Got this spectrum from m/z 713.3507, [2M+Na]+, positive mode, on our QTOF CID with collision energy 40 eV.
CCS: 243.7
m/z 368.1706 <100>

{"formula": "C17H23N5O3", "rdbe": "9"}
